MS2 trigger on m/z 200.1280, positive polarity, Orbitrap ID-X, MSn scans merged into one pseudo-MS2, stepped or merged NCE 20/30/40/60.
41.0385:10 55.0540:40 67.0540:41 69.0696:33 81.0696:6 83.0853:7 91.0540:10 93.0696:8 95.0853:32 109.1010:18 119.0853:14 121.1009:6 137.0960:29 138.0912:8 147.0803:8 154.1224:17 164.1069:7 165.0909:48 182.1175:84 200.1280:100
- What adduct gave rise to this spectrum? [M+H]+
- Chemical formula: C10H17NO3
- Note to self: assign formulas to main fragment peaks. 182.1175 C10H16NO2+, 165.0909 C10H13O2+, 137.0960 C9H13O+, 109.1010 C8H13+, 95.0853 C7H11+, 69.0696 C5H9+, 67.0540 C5H7+, 55.0540 C4H7+
- Losses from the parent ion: H2O (water) to 182.1175
- Substructure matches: carboxylic acid; lactam
- Annotated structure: CC(C)CC1CC(C(=O)O)CC(=O)N1
